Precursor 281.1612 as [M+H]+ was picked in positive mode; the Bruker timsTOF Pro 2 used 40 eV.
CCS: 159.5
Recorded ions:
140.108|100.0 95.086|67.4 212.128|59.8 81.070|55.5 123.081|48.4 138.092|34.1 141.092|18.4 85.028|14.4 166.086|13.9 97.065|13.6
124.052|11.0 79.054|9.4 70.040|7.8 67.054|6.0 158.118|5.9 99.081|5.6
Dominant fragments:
212.128 C11H18NO3+, 140.108 C8H14NO+, 95.086 C7H11+
Which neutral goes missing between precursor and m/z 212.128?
C2H3N3
Provide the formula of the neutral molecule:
C13H20N4O3
DBE:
6
Best-matching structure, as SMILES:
O=C(O)CCC1CCCCN1C(=O)CCn1cncn1
